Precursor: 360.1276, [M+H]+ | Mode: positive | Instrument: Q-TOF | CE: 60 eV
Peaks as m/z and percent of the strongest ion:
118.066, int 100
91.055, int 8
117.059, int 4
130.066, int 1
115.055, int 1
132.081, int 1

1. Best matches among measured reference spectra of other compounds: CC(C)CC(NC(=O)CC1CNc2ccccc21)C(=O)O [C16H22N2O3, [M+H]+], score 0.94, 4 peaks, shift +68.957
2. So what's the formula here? C19H21NO4S
3. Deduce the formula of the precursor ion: C19H22NO4S+
4. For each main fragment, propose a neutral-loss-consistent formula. 118.066 C8H8N+, 91.055 C7H7+
5. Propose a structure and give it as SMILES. c12ccccc1N(S(=O)(=O)c1ccc3c(c1)CC(C)(C)O3)CC2CO
